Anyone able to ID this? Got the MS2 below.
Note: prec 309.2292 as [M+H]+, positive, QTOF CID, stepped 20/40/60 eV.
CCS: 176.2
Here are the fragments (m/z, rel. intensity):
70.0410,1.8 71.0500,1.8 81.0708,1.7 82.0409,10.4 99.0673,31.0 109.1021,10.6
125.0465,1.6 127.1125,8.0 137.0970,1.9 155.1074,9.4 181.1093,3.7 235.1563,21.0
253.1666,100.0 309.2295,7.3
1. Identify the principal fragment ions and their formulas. 253.1666 C12H21N4O2+, 235.1563 C12H19N4O+, 181.1093 C8H13N4O+, 155.1074 C9H15O2+, 127.1125 C8H15O+, 109.1021 C8H13+, 99.0673 C3H7N4+, 82.0409 C3H4N3+
2. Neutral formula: C16H28N4O2
3. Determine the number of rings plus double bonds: 5
4. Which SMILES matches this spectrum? CC(C)C1OCCCC1C(=O)NCc1ncnn1C(C)(C)C
